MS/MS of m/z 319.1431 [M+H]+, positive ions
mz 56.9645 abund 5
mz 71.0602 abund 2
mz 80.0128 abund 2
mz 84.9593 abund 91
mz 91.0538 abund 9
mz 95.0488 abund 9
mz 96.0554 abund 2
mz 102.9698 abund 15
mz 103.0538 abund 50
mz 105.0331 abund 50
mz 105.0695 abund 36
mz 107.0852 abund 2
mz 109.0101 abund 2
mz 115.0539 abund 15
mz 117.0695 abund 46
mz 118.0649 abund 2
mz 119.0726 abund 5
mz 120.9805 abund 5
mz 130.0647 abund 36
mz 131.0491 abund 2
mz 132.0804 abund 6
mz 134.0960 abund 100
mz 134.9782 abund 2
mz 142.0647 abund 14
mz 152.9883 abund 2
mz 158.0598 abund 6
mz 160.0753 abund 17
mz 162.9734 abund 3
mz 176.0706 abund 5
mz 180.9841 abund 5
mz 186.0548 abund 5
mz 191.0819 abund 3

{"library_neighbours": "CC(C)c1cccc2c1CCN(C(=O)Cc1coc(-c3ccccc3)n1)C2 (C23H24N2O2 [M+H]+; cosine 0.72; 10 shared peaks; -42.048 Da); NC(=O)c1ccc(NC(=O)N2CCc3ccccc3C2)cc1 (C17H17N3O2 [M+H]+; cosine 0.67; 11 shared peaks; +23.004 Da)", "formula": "C20H18N2O2", "precursor_ion": "C20H19N2O2+", "fragments": "134.0960 C9H12N+; 117.0695 C9H9+; 103.0538 C8H7+", "groups": "amide, benzene ring", "smiles": "O=C(Cc1cc(-c2ccccc2)on1)N1CCc2ccccc2C1", "instrument": "Orbitrap ID-X", "collision_energy": "NCE 60%"}
